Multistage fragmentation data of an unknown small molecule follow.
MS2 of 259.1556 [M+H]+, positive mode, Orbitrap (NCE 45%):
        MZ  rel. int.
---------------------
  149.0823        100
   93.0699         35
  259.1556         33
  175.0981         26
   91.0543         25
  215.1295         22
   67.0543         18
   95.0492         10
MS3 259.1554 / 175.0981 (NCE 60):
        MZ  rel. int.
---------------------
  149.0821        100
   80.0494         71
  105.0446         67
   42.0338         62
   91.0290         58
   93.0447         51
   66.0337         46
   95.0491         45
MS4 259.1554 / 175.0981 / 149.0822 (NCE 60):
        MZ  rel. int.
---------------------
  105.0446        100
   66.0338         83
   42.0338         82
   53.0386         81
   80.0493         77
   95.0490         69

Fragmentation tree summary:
C14H19N4O+, minus C5H8O gives C9H11N4+, minus C2H2 gives C7H9N4+
{"formula": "C14H18N4O", "name": "3-{3-hydroxy-8-azabicyclo[3.2.1]octan-8-yl}-5,6-dimethylpyridazine-4-carbonitrile", "smiles": "c1(N2C3CCC2CC(O)C3)nnc(C)c(C)c1C#N"}
